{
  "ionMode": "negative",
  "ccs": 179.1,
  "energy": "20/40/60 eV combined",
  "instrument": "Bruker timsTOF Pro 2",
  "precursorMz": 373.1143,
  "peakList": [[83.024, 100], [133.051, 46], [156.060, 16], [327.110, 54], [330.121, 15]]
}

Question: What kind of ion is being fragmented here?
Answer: [M+HCOO]-
Question: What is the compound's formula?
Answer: C14H15F3N4O2
Question: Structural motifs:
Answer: urea; benzene ring; trifluoromethyl
Question: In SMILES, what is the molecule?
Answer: C(Cc1ccccc1)(NC(=O)NCc1noc(C)n1)C(F)(F)F
